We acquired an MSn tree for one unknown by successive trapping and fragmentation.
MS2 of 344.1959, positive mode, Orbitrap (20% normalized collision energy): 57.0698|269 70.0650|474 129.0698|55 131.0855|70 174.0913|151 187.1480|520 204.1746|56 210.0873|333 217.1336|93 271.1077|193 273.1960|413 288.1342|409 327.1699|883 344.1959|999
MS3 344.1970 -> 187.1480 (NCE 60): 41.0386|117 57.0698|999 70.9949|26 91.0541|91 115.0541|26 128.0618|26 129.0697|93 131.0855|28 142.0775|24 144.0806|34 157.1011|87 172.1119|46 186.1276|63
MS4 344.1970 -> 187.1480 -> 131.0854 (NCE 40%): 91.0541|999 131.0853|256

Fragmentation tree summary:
C19H26N3O3+ -(C5H7N3O3)-> C14H19+ -(C4H8)-> C10H11+
1. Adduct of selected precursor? [M+H]+
2. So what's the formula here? C19H25N3O3
3. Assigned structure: CC(C)(C)c1ccc(C2CCCN2C(=O)CC2NC(=O)NC2=O)cc1
